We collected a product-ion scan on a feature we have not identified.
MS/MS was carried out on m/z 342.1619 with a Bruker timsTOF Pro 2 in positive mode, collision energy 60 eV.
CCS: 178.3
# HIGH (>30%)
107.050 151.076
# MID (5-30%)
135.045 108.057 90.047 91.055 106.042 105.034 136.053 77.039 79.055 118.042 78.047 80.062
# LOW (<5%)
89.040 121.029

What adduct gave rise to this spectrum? [M+H]+
Write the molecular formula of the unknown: C19H20FN3O2
What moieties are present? methoxy; aniline nitrogen; benzene ring; pyrazole; aryl fluoride
Give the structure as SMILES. COc1ccc(CNc2cnn(-c3ccccc3F)c2C)cc1OC
